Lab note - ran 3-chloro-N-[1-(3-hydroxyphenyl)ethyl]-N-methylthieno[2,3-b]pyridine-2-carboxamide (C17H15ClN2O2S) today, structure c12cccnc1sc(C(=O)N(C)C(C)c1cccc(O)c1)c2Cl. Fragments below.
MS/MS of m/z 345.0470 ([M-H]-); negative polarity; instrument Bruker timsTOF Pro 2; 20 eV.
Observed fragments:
strong (>30%): 119.0508 [C8H7O-] 167.9681 [C7H3ClNS-] 309.0705 [C17H13N2O2S-] 345.0474 [C17H14ClN2O2S-]
medium (5-30%): 224.9894 [C9H6ClN2OS-]
weak (<5%): 176.0715 [C10H10NO2-]
CCS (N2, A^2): 184.3
